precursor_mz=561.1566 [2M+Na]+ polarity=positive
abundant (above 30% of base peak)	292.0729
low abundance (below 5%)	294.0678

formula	C11H15N3O3S
fragments	292.0729 C11H15N3NaO3S+
instrument	Bruker timsTOF Pro 2
collision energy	20 eV
ccs	210.8
